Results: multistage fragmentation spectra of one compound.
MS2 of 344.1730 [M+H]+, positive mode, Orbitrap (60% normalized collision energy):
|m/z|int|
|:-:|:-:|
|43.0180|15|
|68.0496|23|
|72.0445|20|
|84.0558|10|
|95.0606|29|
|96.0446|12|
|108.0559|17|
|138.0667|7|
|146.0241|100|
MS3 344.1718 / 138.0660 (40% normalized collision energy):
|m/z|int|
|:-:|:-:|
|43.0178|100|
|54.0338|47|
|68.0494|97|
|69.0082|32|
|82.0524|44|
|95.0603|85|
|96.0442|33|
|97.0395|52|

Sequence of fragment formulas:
C17H22N5O3+, minus C11H14N2O2 gives C6H8N3O+
Formula	C17H21N5O3
Smiles	c1(C2CCN(C(=O)Nc3ccc(C(=O)N(C)C)cc3)C2)noc(C)n1
